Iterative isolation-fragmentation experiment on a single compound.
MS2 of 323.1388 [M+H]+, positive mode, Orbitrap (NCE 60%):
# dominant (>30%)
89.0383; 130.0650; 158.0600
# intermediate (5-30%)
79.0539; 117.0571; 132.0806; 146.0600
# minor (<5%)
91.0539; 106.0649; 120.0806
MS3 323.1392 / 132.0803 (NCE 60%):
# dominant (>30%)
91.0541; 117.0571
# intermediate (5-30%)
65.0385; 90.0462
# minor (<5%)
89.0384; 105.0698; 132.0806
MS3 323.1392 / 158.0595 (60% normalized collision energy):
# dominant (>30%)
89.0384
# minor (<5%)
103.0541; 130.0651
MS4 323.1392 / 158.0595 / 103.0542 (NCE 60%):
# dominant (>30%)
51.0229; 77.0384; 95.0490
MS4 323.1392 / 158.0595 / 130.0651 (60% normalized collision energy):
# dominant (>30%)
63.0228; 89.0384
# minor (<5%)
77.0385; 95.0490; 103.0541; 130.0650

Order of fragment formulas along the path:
C19H19N2O3+, minus C10H9NO3 gives C9H10N+
C19H19N2O3+, minus C9H11NO2 gives C10H8NO+, minus C2HNO gives C8H7+
C19H19N2O3+, minus C9H11NO2 gives C10H8NO+, minus CO gives C9H8N+
- Molecular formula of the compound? C19H18N2O3
- Is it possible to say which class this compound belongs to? Organic acids and derivatives / Carboxylic acids and derivatives
- Which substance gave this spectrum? EiM08-36801
- Write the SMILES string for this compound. c1ccc2c(c1)cc(C(=O)NC(Cc1ccccc1)C(=O)O)n2C
